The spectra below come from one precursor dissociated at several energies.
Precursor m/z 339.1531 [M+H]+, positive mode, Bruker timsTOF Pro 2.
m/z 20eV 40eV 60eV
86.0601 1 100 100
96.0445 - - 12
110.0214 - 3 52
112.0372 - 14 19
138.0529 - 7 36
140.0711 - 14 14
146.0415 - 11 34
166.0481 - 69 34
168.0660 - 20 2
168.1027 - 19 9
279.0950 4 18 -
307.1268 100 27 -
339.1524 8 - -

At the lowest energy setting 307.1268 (C13H18F3N2O3+) is the base peak; at the highest, 86.0601 (C4H8NO+) is.
Give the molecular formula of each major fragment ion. 307.1268 C13H18F3N2O3+; 279.0950 C11H14F3N2O3+; 168.0660 C8H10NO3+; 166.0481 C6H7F3NO+; 146.0415 C6H6F2NO+; 140.0711 C7H10NO2+; 138.0529 C5H7F3N+; 112.0372 C3H5F3N+
From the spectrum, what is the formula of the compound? C14H21F3N2O4
Name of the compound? 4-[3-(2-methoxyethyl)morpholine-4-carbonyl]-1-(2,2,2-trifluoroethyl)pyrrolidin-2-one
Which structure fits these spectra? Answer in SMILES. O=C(C1CC(=O)N(CC(F)(F)F)C1)N1CCOCC1CCOC
